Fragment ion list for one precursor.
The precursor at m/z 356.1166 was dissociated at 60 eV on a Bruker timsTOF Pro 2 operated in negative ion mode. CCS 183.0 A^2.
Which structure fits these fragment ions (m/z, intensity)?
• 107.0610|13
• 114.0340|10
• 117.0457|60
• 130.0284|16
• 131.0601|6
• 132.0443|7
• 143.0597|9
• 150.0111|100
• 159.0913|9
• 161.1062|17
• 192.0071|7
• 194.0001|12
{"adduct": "[M-H]-", "neutral_mass": "357.1244", "precursor_ion": "C19H19ClN3O2-", "fragments": "161.1062 C10H13N2-, 150.0111 C8H5ClN-, 117.0457 C7H5N2-", "formula": "C19H20ClN3O2", "rdbe": "11", "groups": "amide; aniline nitrogen; benzene ring; pyrrolidine; aryl chloride", "smiles": "O=C(CNC(=O)c1cccc(Cl)c1)Nc1ccccc1N1CCCC1"}
